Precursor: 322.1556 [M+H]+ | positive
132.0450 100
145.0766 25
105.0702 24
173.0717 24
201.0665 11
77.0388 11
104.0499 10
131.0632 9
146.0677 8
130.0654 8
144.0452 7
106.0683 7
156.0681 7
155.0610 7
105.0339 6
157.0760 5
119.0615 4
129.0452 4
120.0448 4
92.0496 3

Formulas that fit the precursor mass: C12H19N9S (-0.3 ppm), C10H21FN7O2P (+1.5 ppm), C19H19N3O2 (+1.9 ppm), C11H20F5N3O2 (+2.4 ppm), C18H24ClNO2 (-3.8 ppm); 33 CHNOPSFCl formulas within 10 ppm. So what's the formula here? C19H19N3O2. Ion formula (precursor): C19H20N3O2+. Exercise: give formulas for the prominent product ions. 145.0766 C9H9N2+; 132.0450 C8H6NO+; 105.0702 C8H9+. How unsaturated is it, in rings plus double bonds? 12. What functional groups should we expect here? amide, aniline nitrogen, benzene ring. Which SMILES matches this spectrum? Cc1ccc(CNC(=O)c2ccccc2NCc2ccon2)cc1. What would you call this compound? N-[(4-methylphenyl)methyl]-2-{[(1,2-oxazol-3-yl)methyl]amino}benzamide. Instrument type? Bruker timsTOF Pro 2. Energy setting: 40 eV. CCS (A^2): 181.5.
